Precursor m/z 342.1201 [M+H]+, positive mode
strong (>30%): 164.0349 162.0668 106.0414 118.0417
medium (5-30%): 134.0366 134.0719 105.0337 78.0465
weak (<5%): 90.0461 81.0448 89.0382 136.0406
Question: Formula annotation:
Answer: C16H15N5O4
Question: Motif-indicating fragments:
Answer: 105.0337 = benzoyl
Question: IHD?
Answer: 12
Question: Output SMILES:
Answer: Cc1cc([N+](=O)[O-])ccc1C(=O)NCCc1nnc(-c2ccco2)[nH]1
Question: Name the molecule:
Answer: N-{2-[5-(furan-2-yl)-4H-1,2,4-triazol-3-yl]ethyl}-2-methyl-4-nitrobenzamide
Question: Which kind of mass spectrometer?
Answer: Bruker timsTOF Pro 2
Question: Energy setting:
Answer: 40 eV
Question: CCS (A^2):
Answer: 183.4
